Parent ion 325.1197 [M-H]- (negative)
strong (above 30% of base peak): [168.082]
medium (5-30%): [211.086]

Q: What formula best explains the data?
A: C18H18N2O4
Q: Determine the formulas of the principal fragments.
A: 211.086 C13H11N2O-, 168.082 C12H10N-
Q: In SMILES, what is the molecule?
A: n1c(-c2ccccc2)ccc(C(=O)NC2CCOC2C(=O)O)c1C
Q: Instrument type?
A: Bruker timsTOF Pro 2
Q: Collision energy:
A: 40 eV
Q: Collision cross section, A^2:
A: 186.2
